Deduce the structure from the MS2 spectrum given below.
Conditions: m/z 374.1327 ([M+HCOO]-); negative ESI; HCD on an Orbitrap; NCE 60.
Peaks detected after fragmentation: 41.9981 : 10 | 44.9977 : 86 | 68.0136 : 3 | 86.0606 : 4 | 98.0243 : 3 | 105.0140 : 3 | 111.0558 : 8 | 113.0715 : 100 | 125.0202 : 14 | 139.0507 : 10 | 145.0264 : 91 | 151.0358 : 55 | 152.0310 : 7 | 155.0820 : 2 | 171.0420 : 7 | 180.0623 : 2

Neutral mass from [M+HCOO]-: 374.1327 - 44.9982 = 329.1345 Da.
Mass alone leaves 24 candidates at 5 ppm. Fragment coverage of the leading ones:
C15H18F3N3O2 -1.9 ppm, 100%
C11H25FN3O3PS +2.0 ppm, 99%
C10H16FN9O3 -4.6 ppm, 98%
With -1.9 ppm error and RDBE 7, C15H18F3N3O2 fits the fragments better than the alternatives.
With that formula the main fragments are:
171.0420 C9H6F3-, loss of C7H13N3O4
152.0310 C8H4F2N-, loss of C8H15FN2O4
151.0358 C9H5F2-, loss of C7H14FN3O4
145.0264 C7H4F3-, loss of C9H15N3O4
139.0507 C6H7N2O2-, loss of C10H12F3NO2
125.0202 C7H3F2-, loss of C9H16FN3O4
113.0715 C5H9N2O-, loss of C11H10F3NO3
111.0558 C5H7N2O-, loss of C11H12F3NO3
41.9981 CNO-, loss of C15H19F3N2O3; cyanate
Confirmed: c1(F)cc(CC(N)CC(=O)NCC(=O)NC2CC2)c(F)cc1F (C15H18F3N3O2).
